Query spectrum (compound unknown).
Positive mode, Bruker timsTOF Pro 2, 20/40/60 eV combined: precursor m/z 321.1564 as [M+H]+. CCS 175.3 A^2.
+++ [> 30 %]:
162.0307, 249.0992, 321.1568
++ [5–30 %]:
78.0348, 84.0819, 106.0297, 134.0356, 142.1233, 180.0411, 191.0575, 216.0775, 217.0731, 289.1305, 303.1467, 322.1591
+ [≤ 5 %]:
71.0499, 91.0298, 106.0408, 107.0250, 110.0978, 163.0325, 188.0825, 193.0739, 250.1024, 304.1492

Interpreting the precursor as [M+H]+ gives M = 321.1564 - 1.0073, i.e. 320.1491 Da.
Tolerance 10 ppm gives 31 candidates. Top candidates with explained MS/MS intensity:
C15H20N4O4 +2.1 ppm, 90%
C11H24F3N2O3P +4.6 ppm, 88%
C13H17FN8O -5.7 ppm, 87%
Highest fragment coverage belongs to C15H20N4O4, which deviates by +2.1 ppm and has RDBE 8.
Interpretation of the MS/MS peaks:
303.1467 C15H19N4O3+, loss of water (H2O)
289.1305 C14H17N4O3+, loss of methanol (CH4O)
249.0992 C11H13N4O3+, loss of C4H8O
217.0731 C10H9N4O2+, loss of C5H12O2
216.0775 C11H10N3O2+, loss of C4H11NO2
162.0307 C7H4N3O2+, loss of C8H17NO2
142.1233 C8H16NO+, loss of C7H5N3O3
134.0356 C6H4N3O+, loss of C9H17NO3
78.0348 C5H4N+, loss of C10H17N3O4
Identified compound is 8-[6-(methoxymethyl)-2,2-dimethylmorpholine-4-carbonyl]-2H,3H-[1,2,4]triazolo[4,3-a]pyridin-3-one; C15H20N4O4; COCC1CN(C(=O)c2cccn3c(=O)[nH]nc23)CC(C)(C)O1
